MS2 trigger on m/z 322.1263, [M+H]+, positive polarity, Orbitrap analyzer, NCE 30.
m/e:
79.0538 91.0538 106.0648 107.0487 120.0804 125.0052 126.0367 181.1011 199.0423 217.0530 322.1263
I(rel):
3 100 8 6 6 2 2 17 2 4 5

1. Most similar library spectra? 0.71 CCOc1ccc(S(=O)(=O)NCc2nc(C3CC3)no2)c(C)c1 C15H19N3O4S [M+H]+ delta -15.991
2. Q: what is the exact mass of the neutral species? 321.1187
3. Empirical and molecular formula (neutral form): C20H19NOS
4. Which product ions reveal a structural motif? 91.0538 = benzyl/tropylium
5. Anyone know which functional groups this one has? amide; benzene ring; thiophene
6. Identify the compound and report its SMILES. O=C(Cc1cccs1)N(Cc1ccccc1)Cc1ccccc1
